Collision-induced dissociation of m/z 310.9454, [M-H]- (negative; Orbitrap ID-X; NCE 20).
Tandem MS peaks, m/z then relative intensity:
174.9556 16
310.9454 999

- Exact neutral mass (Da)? 311.9527
- Formula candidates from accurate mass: C13H3F3O2S2 (+0.1 ppm), C12H6Cl2N2O2S (-0.1 ppm), C9H2FN4O4PS (+2.7 ppm); 26 CHNOPSFCl formulas within 5 ppm
- Identify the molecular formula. C12H6Cl2N2O2S
- RDBE: 10
